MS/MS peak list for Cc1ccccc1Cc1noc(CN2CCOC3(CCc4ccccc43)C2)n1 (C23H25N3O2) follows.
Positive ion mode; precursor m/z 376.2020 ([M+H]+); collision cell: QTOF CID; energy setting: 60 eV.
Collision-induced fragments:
202.123; 39 / 170.097; 25 / 158.097; 68 / 157.087; 31 / 156.081; 48
131.084; 38 / 129.070; 999 / 128.062; 483 / 127.055; 173 / 117.070; 47
105.070; 98 / 77.039; 22 / 74.060; 20
CCS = 188.9
